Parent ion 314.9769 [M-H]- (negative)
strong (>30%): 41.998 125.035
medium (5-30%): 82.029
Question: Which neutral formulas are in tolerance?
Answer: C11HF5N4S (-0.1 ppm), C12H10Cl2N2O2S (+0.5 ppm), C8ClF3N8O (+1.9 ppm), C7H13Cl2F3N2S2 (-2.4 ppm), C9H6FN4O4PS (+3.3 ppm); 45 CHNOPSFCl formulas within 5 ppm
Question: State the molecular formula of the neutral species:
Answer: C12H10Cl2N2O2S
Question: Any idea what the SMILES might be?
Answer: O=c1cc(CSCc2ccc(Cl)cc2Cl)[nH]c(=O)[nH]1
Question: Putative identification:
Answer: 6-{[(2,4-dichlorobenzyl)sulfanyl]methyl}-2,4(1H,3H)-pyrimidinedione
Question: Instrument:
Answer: Orbitrap ID-X
Question: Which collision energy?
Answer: NCE 60
